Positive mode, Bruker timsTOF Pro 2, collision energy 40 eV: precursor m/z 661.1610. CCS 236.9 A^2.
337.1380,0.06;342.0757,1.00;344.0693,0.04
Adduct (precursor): [2M+Na]+. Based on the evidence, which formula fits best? C14H16F3NO2S.
